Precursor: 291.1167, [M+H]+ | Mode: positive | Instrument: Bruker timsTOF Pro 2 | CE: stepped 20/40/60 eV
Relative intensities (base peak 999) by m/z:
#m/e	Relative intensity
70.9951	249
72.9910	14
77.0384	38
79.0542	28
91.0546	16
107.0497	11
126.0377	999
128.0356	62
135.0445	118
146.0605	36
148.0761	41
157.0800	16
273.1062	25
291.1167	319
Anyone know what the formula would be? C15H18N2O2S
Identify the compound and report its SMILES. N(C)(Cc1csc(CC)n1)Cc1ccccc1C(=O)O
